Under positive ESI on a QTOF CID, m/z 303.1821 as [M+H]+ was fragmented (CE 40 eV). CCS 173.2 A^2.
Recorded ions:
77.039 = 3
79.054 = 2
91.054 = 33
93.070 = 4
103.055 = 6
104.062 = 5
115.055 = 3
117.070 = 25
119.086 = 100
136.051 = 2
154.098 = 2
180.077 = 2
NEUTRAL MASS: 302.1743
PRECURSOR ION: C16H23N4O2+
FRAGMENTS: 119.086 C9H11+; 117.070 C9H9+; 115.055 C9H7+; 104.062 C8H8+; 103.055 C8H7+; 93.070 C7H9+; 91.054 C7H7+; 77.039 C6H5+
DIAGNOSTIC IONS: 91.054 = benzyl/tropylium, 77.039 = phenyl
FORMULA: C16H22N4O2
RDBE: 8
GROUPS: methoxy; urea; benzene ring; pyrazole
SMILES: CCc1ccccc1CNC(=O)Nc1ccn(CCOC)n1
